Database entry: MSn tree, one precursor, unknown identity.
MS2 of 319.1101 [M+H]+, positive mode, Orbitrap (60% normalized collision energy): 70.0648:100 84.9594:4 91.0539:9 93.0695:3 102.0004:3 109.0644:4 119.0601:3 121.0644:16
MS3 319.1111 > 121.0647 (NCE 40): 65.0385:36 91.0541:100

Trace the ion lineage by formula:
C16H19N2O3S+ -(C8H10N2O2S)-> C8H9O+
FORMULA: C16H18N2O3S
SMILES: COc1ccccc1CC(=O)N1CCC(Oc2nccs2)C1
